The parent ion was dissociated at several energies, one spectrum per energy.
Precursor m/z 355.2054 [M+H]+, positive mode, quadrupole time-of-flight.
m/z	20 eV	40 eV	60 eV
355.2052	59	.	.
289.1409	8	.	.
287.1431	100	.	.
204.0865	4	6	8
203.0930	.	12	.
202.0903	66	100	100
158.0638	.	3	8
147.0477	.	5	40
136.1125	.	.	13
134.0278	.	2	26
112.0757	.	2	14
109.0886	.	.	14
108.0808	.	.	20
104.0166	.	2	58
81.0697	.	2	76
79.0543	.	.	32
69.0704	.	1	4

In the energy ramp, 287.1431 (C13H23N2O3S+) starts as the base peak and 202.0903 (C9H16NO2S+) ends as it.
- What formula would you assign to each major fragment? 287.1431 C13H23N2O3S+, 202.0903 C9H16NO2S+, 147.0477 C6H11O2S+, 136.1125 C9H14N+, 134.0278 C4H8NO2S+, 112.0757 C6H10NO+, 109.0886 C7H11N+, 108.0808 C7H10N+
- Which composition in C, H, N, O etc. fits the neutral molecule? C18H30N2O3S
- Any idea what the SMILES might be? C1CCC12CCN(CC(=O)N(C1CC1)C(C)C1CC1)CCS2(=O)=O
